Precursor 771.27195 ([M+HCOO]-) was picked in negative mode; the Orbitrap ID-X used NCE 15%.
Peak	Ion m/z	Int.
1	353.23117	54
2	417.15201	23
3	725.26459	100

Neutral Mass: 726.2735
Formula: C34H46O17
Fragments: 725.26459 C34H45O17-
Neutral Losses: CH2O2 (formic acid from the adduct) to 725.26459
Smiles: COc1cc(C2OCC3C(c4cc(OC)c(OC5OC(CO)C(O)C(O)C5OC5OC(C)C(O)C(O)C5O)c(OC)c4)OCC23)cc(OC)c1O
